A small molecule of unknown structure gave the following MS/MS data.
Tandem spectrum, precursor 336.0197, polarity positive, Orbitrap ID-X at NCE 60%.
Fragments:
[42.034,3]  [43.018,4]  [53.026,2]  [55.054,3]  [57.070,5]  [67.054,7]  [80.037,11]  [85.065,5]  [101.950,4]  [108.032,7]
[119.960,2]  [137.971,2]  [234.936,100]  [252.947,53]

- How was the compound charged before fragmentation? [M+H]+
- Which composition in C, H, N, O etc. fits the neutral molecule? C10H14IN3O2
- Functional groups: amide; pyrazole
- Structural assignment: Cn1cc(I)c(C(=O)NCC2CCCO2)n1
- What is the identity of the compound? 4-iodo-1-methyl-N-(tetrahydro-2-furanylmethyl)-1H-pyrazole-3-carboxamide
